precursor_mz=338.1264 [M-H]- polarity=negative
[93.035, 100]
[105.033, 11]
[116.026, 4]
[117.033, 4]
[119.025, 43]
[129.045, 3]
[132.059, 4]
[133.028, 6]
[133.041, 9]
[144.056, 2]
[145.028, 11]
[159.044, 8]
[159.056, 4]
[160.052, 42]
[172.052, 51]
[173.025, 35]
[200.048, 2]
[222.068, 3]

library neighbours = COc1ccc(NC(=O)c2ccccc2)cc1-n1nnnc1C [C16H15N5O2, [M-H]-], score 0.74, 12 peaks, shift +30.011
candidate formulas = C17H17N5O3 (+1.6 ppm), C12H26ClN5S2 (+5.5 ppm), C16H21NO7 (+5.5 ppm), C12H23F2N5S2 (-7.7 ppm), C12H15F2N9O (-9.1 ppm); 48 CHNOPSFCl formulas within 10 ppm
formula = C17H17N5O3
fragments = 172.052 C9H6N3O-; 160.052 C8H6N3O-; 145.028 C9H5O2-; 133.028 C8H5O2-; 117.033 C8H5O-; 105.033 C7H5O-; 93.035 C6H5O-
smiles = COc1ccc(NC(=O)COc2ccccc2)cc1-n1nnnc1C
instrument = Bruker timsTOF Pro 2
collision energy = 60 eV
ccs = 184.8
